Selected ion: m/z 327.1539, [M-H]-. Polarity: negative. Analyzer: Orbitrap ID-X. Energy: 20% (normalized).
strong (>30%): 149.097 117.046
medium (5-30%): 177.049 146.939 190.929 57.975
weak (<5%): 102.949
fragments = 177.049 C9H9N2S-; 149.097 C10H13O-; 57.975 CNS-
formula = C19H24N2OS
groups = aniline nitrogen, benzene ring
smiles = CC(C)(C)c1ccc(OCCNC(=S)Nc2ccccc2)cc1
name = 1-[2-(4-tert-butylphenoxy)ethyl]-3-phenylthiourea
